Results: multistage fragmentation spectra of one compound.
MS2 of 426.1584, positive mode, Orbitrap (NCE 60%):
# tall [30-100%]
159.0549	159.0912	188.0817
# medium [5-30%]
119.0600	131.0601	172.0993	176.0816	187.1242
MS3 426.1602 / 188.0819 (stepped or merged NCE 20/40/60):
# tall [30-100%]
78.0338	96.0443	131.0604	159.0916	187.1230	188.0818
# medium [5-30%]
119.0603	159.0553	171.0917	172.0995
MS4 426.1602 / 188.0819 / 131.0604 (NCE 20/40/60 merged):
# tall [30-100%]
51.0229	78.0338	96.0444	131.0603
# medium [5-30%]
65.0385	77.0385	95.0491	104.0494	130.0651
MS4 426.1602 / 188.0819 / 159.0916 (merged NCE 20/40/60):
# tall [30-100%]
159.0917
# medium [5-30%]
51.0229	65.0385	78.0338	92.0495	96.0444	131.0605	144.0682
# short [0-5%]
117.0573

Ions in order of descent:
C21H24N5O3S+, minus C11H14N2O2S gives C10H10N3O+, minus C2H3NO gives C8H7N2+
- Ionized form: [M+H]+
- So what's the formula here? C21H23N5O3S
- Tentative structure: Cc1nc2ccccn2c1C(=O)N1CCC(N2c3ccccc3N(C)S2(=O)=O)CC1
